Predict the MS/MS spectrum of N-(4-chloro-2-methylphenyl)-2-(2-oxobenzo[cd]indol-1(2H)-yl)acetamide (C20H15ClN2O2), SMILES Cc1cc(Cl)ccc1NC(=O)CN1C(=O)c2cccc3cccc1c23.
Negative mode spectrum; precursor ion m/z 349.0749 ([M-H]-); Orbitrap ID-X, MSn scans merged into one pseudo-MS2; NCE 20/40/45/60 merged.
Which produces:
41.9984  3, 140.0270  6, 153.0582  3, 154.0661  13, 168.0452  70, 181.0532  100, 182.0608  31, 349.0739  33
